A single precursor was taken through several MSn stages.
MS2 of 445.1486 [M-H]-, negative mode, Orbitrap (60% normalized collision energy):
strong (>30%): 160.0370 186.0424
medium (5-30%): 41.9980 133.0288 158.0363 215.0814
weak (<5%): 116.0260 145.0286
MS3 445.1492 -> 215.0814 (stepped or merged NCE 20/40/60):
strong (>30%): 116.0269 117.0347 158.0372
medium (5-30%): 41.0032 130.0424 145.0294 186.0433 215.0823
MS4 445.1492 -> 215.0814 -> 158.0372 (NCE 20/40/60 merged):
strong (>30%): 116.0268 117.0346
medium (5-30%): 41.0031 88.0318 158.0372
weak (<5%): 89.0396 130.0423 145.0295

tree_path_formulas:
C22H20F3N4O3- -(C10H9F3N2O)-> C12H11N2O2-
1. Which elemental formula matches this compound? C22H21F3N4O3
2. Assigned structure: CCOc1ccc(-c2ccc(=O)n(CCNC(=O)Nc3ccc(C(F)(F)F)cc3)n2)cc1
